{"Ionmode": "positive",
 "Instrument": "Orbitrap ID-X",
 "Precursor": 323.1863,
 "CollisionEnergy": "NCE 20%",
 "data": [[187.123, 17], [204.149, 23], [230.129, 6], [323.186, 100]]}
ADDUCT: [M+H]+
FORMULA: C19H22N4O
RDBE: 11
SMILES: O=c1cccc2n1CC1CC2CN(c2cc(C3CCC3)ncn2)C1
